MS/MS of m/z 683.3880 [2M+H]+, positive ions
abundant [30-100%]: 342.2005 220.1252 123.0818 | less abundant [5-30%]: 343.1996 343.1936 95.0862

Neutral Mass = 341.1903
Formula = C20H24FN3O
Fragments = 95.0862 C7H11+
Groups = amide; benzene ring; piperidine; imidazole; aryl fluoride
Smiles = O=C(C1C2CCCCC21)N1CCC(c2nc3c(F)cccc3[nH]2)CC1
Instrument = Bruker timsTOF Pro 2
Collision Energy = 60 eV
Ccs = 258.1
